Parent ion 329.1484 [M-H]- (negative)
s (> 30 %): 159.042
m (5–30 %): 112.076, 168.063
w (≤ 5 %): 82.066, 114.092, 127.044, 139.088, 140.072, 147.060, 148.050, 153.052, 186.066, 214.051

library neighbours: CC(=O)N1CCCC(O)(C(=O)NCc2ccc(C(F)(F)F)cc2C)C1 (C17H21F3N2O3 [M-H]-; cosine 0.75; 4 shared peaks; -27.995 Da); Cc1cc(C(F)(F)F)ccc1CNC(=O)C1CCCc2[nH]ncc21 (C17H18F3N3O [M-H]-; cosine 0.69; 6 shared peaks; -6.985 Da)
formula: C16H21F3N2O2
precursor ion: C16H20F3N2O2-
smiles: Cc1cc(C(F)(F)F)ccc1CNC(=O)NC1CCC(CO)C1
instrument: Bruker timsTOF Pro 2
collision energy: 40 eV
ccs: 178.0
